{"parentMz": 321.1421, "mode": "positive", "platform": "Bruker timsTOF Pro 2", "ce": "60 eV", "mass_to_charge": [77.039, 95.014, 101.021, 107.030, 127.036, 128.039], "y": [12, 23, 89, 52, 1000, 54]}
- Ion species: [M+H]+
- Neutral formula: C17H18F2N2O2
- What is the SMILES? c1c(CN2CCC(NC(=O)c3ccco3)CC2)ccc(F)c1F
